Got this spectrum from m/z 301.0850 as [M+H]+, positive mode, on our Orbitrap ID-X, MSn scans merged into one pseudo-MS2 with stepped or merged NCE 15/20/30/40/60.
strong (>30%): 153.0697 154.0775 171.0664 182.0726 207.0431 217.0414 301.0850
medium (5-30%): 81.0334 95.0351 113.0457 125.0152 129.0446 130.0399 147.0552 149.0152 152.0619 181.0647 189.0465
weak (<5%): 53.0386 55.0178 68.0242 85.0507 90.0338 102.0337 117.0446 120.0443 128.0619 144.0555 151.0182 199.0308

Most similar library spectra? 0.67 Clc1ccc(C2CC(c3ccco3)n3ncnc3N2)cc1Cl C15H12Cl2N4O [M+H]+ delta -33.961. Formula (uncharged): C15H13ClN4O. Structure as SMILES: Clc1ccccc1C1CC(c2ccco2)n2ncnc2N1.
